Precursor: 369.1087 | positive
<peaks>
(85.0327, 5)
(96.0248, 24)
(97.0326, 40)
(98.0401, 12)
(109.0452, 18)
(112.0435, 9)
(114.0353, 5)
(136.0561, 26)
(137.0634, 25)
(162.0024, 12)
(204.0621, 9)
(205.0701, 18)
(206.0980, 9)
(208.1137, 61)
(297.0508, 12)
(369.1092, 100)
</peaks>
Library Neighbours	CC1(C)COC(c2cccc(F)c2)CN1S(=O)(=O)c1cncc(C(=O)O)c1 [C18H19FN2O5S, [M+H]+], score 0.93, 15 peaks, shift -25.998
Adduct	[M+H]+
Formula	C17H18F2N2O3S
Fragments	208.1137 C12H15FNO+; 136.0561 C8H7FN+; 96.0248 C5H3FN+
Diagnostic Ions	109.0452 = fluorobenzyl
Rdbe	9
Smiles	CC1(C)COC(c2cccc(F)c2)CN1S(=O)(=O)c1cncc(F)c1
Instrument	Bruker timsTOF Pro 2
Collision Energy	stepped 20/40/60 eV
Ccs	172.7
